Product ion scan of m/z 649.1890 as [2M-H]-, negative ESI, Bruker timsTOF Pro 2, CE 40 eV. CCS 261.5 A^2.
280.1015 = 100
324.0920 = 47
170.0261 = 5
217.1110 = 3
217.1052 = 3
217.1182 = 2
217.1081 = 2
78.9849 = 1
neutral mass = 325.0984
formula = C15H19NO5S
groups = carboxylic acid; amide; sulfone; benzene ring
smiles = CC(CC(=O)Nc1cc(C(=O)O)cc(S(C)(=O)=O)c1)C1CC1
name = 3-(3-cyclopropylbutanamido)-5-methanesulfonylbenzoic acid
